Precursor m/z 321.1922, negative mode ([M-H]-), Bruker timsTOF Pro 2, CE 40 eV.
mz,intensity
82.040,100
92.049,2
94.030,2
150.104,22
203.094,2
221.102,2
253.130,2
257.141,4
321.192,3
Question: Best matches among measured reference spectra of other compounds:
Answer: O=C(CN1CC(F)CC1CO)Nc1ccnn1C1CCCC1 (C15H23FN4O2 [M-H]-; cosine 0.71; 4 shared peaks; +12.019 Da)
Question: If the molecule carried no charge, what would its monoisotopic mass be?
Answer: 322.2005
Question: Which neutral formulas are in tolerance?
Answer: C16H26N4O3 (-3.1 ppm), C16H31FO3S (+5.2 ppm), C17H24F2N4 (+8.0 ppm); 20 CHNOPSFCl formulas within 10 ppm
Question: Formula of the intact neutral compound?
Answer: C16H26N4O3
Question: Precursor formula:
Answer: C16H25N4O3-
Question: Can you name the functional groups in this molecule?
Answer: amide; alcohol; methoxy; tertiary amine; pyrrolidine; pyrazole
Question: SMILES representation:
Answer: COC1CC(CO)N(CC(=O)Nc2ccnn2C2CCCC2)C1
